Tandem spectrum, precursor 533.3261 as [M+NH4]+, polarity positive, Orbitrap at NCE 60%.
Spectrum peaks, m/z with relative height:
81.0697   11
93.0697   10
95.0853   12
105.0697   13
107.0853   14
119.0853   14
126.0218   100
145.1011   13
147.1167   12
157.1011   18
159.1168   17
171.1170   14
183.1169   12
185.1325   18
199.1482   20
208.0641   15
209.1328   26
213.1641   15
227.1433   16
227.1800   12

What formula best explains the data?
C26H45NO7S
Predicted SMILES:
CC(CCC(=O)NCCS(=O)(=O)O)C1CCC2C3C(O)CC4CC(O)CCC4(C)C3CC(O)C12C
